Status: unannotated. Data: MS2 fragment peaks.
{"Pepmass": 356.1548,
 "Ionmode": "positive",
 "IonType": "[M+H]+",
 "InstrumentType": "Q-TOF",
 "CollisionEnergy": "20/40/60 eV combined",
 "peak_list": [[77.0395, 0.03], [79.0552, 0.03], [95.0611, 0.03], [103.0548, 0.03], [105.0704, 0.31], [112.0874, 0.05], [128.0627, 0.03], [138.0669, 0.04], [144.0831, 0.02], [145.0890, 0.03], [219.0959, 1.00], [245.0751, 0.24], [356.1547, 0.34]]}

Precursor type [M+H]+; M(neutral) = 356.1548 - 1.0073 = 355.1475 Da.
Note: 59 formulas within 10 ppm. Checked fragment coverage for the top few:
C15H22FN5O2S -0.8 ppm, 100%
C18H21N5OS +2.4 ppm, 100%
C15H19F2N5O3 +5.4 ppm, 100%
Both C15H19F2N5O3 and C18H21N5OS rationalize the MS/MS pattern to the same extent, and the correct formula is C18H21N5OS (+2.4 ppm, RDBE 11).
The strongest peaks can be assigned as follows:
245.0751 C13H13N2OS+, loss of C5H9N3
219.0959 C12H15N2S+, loss of C6H7N3O
138.0669 C6H8N3O+, loss of C12H14N2S
112.0874 C5H10N3+, loss of C13H12N2OS
105.0704 C8H9+, loss of C10H13N5OS
Bond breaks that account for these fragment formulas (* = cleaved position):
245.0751 *C(=O)Nc1nc(C)c(Cc2ccc(C)cc2)s1
219.0959 *Nc1nc(C)c(Cc2ccc(C)cc2)s1
138.0669 *C(=O)Nc1c(C)n[nH]c1C
112.0874 *Nc1c(C)n[nH]c1C
It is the C18H21N5OS compound drawn as Cc1ccc(Cc2sc(NC(=O)Nc3c(C)n[nH]c3C)nc2C)cc1.
